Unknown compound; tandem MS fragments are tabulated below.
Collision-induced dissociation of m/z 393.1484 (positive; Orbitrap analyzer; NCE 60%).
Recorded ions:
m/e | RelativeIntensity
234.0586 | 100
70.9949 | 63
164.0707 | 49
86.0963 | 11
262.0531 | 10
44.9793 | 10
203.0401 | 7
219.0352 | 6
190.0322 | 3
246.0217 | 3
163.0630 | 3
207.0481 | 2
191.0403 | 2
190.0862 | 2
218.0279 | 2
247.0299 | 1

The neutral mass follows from [M+H]+ as 393.1484 - 1.0073 = 392.1411 Da.
With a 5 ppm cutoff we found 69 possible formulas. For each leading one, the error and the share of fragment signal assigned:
C11H26ClFN6O4S +0.6 ppm, 70%
C17H18F2N6O3 +0.7 ppm, 62%
C10H26FN6O5PS +1.1 ppm, 75%
C19H24N2O5S +1.4 ppm, 99%
C17H26F2N2O2S2 +1.9 ppm, 56%
Formula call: C19H24N2O5S | +1.4 ppm | RDBE 9
Can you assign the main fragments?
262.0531 C13H12NO3S+, loss of C6H13NO2
234.0586 C12H12NO2S+, loss of C7H13NO3
219.0352 C11H9NO2S+, loss of C8H16NO3
203.0401 C11H9NOS+, loss of C8H16NO4
86.0963 C5H12N+, loss of C14H13NO5S; leucine/isoleucine immonium
The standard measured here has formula C19H24N2O5S and structure COc1cccc(-c2nc(CC(=O)NC(CC(C)C)C(=O)O)cs2)c1OC.
